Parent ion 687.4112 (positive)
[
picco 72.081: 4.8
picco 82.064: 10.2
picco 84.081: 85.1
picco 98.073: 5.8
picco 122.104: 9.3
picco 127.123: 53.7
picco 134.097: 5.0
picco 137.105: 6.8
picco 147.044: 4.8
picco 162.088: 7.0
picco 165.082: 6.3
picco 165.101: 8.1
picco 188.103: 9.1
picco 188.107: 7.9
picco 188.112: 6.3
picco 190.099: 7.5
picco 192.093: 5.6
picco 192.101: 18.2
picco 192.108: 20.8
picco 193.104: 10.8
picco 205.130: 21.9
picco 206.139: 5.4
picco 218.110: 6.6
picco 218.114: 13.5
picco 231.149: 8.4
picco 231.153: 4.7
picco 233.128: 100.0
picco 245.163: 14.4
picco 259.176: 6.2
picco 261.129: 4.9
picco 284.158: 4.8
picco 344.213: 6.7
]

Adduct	[2M+H]+
Formula	C18H25N5O2
Fragments	147.044 C9H7O2+, 134.097 C9H12N+, 84.081 C5H10N+, 82.064 C5H8N+, 72.081 C4H10N+
Diagnostic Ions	84.081 = tetrahydropyridinium (piperidine type)
Smiles	n1nn(C2CCNCC2)c(C)c1C(=O)Nc1ccc(OCC)c(C)c1
Name	N-(4-ethoxy-3-methylphenyl)-5-methyl-1-(piperidin-4-yl)-1H-1,2,3-triazole-4-carboxamide
Instrument	Bruker timsTOF Pro 2
Collision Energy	60 eV
Ccs	289.6
